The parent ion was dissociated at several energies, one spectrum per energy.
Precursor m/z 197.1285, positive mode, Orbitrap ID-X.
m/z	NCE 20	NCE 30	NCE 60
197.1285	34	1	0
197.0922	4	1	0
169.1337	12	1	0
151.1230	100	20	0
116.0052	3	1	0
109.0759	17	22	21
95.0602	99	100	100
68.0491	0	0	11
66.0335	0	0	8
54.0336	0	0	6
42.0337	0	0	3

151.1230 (C9H15N2+) dominates at low energy and 95.0602 (C5H7N2+) at high energy.
1. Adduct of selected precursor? [M+H]+
2. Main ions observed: 169.1337 C9H17N2O+, 151.1230 C9H15N2+, 95.0602 C5H7N2+
3. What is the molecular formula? C10H16N2O2
4. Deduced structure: CC(C)(C)Cc1cn[nH]c1CC(=O)O
